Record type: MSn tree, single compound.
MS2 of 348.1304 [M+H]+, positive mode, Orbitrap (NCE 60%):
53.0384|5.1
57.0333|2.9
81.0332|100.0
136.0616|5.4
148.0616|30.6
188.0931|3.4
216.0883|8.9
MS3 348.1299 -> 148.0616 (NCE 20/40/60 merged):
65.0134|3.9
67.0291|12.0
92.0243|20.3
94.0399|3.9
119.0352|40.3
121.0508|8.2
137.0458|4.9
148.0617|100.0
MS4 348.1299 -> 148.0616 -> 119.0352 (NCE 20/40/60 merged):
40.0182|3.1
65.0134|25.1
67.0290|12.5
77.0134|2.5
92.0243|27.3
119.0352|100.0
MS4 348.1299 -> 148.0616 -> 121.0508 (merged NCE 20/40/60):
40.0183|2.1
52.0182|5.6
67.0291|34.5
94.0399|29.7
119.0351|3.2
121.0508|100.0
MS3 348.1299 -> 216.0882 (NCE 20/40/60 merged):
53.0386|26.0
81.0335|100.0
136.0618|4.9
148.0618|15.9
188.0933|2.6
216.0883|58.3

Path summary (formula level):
C15H18N5O5+ -(C9H12O5)-> C6H6N5+ -(CH3N)-> C5H3N4+
C15H18N5O5+ -(C9H12O5)-> C6H6N5+ -(CHN)-> C5H5N4+
C15H18N5O5+ -(C5H8O4)-> C10H10N5O+
formula	C15H17N5O5
np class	Alkaloids > Pseudoalkaloids > Purine alkaloids
smiles	OCC1OC(n2cnc3c(NCc4ccco4)ncnc32)C(O)C1O
name	Kinetin riboside
